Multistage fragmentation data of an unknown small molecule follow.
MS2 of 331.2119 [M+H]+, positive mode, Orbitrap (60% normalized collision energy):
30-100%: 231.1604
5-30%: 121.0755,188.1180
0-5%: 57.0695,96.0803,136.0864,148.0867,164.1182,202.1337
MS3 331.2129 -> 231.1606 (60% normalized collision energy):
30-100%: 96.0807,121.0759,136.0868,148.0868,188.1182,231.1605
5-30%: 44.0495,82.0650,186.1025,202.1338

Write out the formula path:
C18H27N4O2+ -(C5H8O2)-> C13H19N4+
Question: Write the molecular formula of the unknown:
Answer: C18H26N4O2
Question: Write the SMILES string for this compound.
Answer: C12CN(C(=O)OC(C)(C)C)CC1CN(c1cc3c(nn1)CCC3)C2
